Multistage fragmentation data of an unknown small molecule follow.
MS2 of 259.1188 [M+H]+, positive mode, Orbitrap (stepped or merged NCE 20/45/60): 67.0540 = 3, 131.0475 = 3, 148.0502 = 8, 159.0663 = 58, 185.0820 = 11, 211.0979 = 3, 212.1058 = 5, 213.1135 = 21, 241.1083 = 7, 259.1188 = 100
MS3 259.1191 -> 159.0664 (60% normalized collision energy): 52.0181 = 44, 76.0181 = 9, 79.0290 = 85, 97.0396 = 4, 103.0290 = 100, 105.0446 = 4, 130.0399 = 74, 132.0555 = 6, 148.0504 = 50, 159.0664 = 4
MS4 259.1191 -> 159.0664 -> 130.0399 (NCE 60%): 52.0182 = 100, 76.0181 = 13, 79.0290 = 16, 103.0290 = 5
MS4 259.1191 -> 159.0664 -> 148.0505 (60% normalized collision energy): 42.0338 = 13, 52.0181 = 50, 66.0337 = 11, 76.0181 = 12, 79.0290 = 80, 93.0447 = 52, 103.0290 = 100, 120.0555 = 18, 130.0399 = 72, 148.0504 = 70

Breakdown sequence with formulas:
C13H15N4O2+ -(C5H8O2)-> C8H7N4+ -(CH3N)-> C7H4N3+
Q: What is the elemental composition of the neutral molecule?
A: C13H14N4O2
Q: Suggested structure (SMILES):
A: O=C(O)C1CCN(c2ccc3nccnc3n2)CC1
